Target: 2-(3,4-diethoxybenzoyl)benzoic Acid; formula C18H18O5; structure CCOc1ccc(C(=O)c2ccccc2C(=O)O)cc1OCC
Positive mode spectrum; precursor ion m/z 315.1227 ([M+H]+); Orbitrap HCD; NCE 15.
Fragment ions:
| # | m/e | RA |
| ---: | ---: | ---: |
| 1 | 139.075 | 100 |
| 2 | 297.112 | 92 |
| 3 | 149.023 | 71 |
| 4 | 167.106 | 57 |
| 5 | 111.044 | 20 |
| 6 | 121.064 | 8 |
| 7 | 269.081 | 8 |
| 8 | 241.049 | 2 |
